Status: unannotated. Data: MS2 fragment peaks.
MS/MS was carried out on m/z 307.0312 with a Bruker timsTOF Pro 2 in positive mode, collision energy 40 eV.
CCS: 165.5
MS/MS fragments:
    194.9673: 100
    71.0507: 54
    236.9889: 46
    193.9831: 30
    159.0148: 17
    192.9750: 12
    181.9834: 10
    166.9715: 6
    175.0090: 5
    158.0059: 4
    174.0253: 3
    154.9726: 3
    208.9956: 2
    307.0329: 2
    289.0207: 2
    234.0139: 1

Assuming [M+H]+, what neutral mass results? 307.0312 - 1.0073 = 306.0239 Da.
Accurate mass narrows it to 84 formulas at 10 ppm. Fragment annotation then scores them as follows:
C10H12FN2O4PS -0.1 ppm, 82%
C12H10N4O2S2 -1.9 ppm, 80%
C14H11ClN2O2S +3.1 ppm, 82%
C13H11N2O3PS +3.7 ppm, 82%
Product-ion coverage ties C14H11ClN2O2S with C13H11N2O3PS; formula assigned as C14H11ClN2O2S (+3.1 ppm, RDBE 10).
Fragment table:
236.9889 C10H6ClN2OS+, loss of C4H6O
174.0253 C9H6N2S+, loss of C5H6ClO2
166.9715 C8H4ClS+, loss of C6H8N2O2
71.0507 C4H7O+, loss of C10H5ClN2OS
This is 2-(3-chloro-1-benzothiophen-2-yl)-5-(oxolan-2-yl)-1,3,4-oxadiazole (C14H11ClN2O2S): Clc1c(-c2nnc(C3CCCO3)o2)sc2ccccc12
